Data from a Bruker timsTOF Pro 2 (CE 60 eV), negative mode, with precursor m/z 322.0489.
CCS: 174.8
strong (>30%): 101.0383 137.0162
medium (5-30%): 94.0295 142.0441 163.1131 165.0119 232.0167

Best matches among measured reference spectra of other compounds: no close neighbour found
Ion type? [M-H]-
exact_mass_neutral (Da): 323.0561
Possible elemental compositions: C15H14ClNO5 (+0.4 ppm), C12H16F2NO3PS (+1.6 ppm), C16H10ClN5O (-3.7 ppm), C8H19ClNO8P (+7.7 ppm); 81 CHNOPSFCl formulas within 10 ppm
Give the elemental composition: C15H14ClNO5
Major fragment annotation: 232.0167 C12H7ClNO2-; 165.0119 C9H6ClO-; 137.0162 C8H6Cl-; 101.0383 C8H5-; 94.0295 C5H4NO-
rdbe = 9
What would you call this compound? 4-(7-chloro-3-methyl-1-benzofuran-2-carbonyl)morpholine-3-carboxylic acid
Can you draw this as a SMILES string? C1(C(=O)O)COCCN1C(=O)c1oc2c(Cl)cccc2c1C
